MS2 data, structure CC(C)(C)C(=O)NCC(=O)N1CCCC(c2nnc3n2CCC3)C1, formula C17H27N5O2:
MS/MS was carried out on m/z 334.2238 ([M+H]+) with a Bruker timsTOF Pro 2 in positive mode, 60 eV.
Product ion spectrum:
122.072 5 C6H8N3+
123.080 6
124.088 15 C6H10N3+
136.088 45 C7H10N3+
148.088 2 C8H10N3+
150.103 4 C8H12N3+
162.103 3 C9H12N3+
164.119 100 C9H14N3+
176.119 8 C10H14N3+
193.146 18 C10H17N4+
233.140 4 C12H17N4O+
CCS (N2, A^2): 178.6
